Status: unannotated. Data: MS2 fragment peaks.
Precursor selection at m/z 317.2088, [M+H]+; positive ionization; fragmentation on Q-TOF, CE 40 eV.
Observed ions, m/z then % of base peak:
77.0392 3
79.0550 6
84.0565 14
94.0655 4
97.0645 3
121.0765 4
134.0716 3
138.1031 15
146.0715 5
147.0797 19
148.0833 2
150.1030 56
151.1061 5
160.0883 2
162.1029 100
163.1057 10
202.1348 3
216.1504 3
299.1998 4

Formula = C16H24N6O
Smiles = CCc1cc(C)nc(NCC2CC(c3nncn3C)CC2O)n1
